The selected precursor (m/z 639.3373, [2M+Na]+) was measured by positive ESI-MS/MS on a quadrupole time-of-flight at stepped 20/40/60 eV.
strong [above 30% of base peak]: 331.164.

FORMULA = C16H24N2O4
